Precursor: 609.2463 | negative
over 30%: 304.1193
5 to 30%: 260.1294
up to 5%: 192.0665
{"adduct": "[2M-H]-", "neutral_mass": "305.1263", "formula": "C16H19NO5", "fragments": "304.1193 C16H18NO5-, 260.1294 C15H18NO3-", "rdbe": "8", "groups": "carboxylic acid; amide; benzene ring; pyrrolidine", "smiles": "CC1(C(=O)O)CCN(C(=O)c2ccc3c(c2)OCCCO3)C1", "instrument": "Bruker timsTOF Pro 2", "collision_energy": "40 eV", "ccs": "230.1"}
